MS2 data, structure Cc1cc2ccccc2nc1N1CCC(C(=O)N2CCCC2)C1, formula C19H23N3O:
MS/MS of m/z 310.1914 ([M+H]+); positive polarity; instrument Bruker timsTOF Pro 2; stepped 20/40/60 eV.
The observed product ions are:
115.055/10; 116.052/4; 140.051/4 "C10H6N+"; 142.066/23 "C10H8N+"; 152.108/7 "C9H14NO+"; 171.092/4 "C11H11N2+"; 194.097/5 "C14H12N+"; 196.101/3 "C13H12N2+"; 211.124/11 "C14H15N2+"; 221.108/9 "C15H13N2+"; 239.119/47 "C15H15N2O+"; 310.193/100 "C19H24N3O+"
